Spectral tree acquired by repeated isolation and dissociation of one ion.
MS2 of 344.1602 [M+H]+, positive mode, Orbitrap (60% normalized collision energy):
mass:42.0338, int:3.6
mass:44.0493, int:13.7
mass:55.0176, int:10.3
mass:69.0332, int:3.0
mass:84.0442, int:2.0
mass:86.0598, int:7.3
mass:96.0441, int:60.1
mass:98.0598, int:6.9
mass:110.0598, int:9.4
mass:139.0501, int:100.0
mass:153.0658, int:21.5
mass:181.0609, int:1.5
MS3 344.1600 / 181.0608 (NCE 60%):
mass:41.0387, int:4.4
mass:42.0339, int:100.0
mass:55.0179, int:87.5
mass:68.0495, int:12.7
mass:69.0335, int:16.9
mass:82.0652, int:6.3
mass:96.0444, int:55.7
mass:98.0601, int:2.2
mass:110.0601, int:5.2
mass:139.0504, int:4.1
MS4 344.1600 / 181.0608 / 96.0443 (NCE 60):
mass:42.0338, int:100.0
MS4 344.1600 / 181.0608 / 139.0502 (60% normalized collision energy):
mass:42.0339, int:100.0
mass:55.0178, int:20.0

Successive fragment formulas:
C18H22N3O4+, minus C10H13NO gives C8H9N2O3+, minus C3H3NO2 gives C5H6NO+
C18H22N3O4+, minus C10H13NO gives C8H9N2O3+, minus C2H2O gives C6H7N2O2+
formula	C18H21N3O4
smiles	Cc1[nH]c(=O)[nH]c(=O)c1CCC(=O)N1CCOCC1c1ccccc1
